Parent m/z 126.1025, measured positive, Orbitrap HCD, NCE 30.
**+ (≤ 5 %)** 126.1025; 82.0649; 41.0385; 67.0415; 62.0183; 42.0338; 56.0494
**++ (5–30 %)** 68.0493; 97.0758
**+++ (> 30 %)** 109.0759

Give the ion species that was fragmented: [M+H]+
Molecular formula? C6H11N3
Formula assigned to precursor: C6H12N3+
What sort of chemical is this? Amines
Anyone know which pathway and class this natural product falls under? Alkaloids > Histidine alkaloids
Compound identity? 1-Methylhistamine
Give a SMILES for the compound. Cn1cnc(CCN)c1
Associated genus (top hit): Homo
